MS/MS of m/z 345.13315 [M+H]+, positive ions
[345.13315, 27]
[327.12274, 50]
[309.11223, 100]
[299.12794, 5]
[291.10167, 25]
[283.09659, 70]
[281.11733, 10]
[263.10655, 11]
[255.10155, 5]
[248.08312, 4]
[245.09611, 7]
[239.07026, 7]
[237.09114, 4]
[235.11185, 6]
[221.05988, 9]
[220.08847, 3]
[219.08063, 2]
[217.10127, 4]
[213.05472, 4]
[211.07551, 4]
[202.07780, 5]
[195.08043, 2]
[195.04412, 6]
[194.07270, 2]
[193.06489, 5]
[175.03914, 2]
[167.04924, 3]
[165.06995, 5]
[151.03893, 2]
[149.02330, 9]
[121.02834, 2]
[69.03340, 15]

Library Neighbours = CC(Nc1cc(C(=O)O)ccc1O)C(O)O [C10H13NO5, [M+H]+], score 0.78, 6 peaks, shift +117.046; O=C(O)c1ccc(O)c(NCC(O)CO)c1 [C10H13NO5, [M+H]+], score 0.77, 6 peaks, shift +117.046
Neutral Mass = 344.1260
Formula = C19H20O6
Smiles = CC1CC(=O)C2=C(C1)CC(O)C1(O)C2C(=O)c2cccc(O)c2C1O
Name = Elmycin A
Main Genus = Streptomyces
Instrument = Orbitrap ID-X, MSn scans merged into one pseudo-MS2
Collision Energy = stepped or merged NCE 15/20/40/60
